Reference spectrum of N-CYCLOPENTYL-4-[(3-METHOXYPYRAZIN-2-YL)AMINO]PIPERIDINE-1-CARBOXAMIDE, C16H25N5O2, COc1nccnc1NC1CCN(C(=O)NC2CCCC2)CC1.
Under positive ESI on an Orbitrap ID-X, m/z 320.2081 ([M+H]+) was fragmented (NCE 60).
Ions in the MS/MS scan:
High (>30%) at m/z 55.0544 [C4H7+],56.0496 [C3H6N+],67.0542 [C5H7+],84.0809 [C5H10N+],126.0666 [C5H8N3O+].
Mid (5-30%) at m/z 164.0825 [C8H10N3O+].
